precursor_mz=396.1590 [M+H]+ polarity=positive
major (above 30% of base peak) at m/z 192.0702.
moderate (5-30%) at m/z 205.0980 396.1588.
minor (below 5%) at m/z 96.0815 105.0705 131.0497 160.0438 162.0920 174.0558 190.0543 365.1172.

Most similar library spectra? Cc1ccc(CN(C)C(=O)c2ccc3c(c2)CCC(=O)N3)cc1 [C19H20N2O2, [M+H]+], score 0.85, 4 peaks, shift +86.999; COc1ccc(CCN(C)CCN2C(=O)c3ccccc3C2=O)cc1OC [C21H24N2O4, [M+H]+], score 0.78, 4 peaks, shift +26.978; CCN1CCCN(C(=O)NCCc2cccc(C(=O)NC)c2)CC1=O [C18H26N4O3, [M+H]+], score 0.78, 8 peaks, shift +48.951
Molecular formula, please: C18H25N3O5S
Key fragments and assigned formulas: 205.0980 C11H13N2O2+; 192.0702 C7H14NO3S+; 190.0543 C7H12NO3S+; 160.0438 C6H10NO2S+; 96.0815 C6H10N+
Write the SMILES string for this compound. CNC(=O)c1cccc(CCNC(=O)N2CC3C(OC)CS(=O)(=O)C3C2)c1
MS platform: Bruker timsTOF Pro 2
CE: stepped 20/40/60 eV
Collision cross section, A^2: 181.0
